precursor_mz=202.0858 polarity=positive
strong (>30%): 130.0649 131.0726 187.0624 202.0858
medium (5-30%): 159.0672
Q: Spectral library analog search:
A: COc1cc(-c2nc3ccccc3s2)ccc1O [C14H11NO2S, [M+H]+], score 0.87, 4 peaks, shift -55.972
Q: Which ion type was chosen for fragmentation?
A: [M+H-H2O]+
Q: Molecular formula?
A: C12H13NO3
Q: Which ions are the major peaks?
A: 187.0624 C11H9NO2+, 131.0726 C9H9N+, 130.0649 C9H8N+
Q: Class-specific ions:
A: 130.0649 = indolylmethyl (quinolinium)
Q: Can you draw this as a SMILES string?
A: COc1ccc2c(c1)c(C(=O)O)c(C)n2C
Q: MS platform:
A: Orbitrap ID-X
Q: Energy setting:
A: NCE 20/45/60 merged
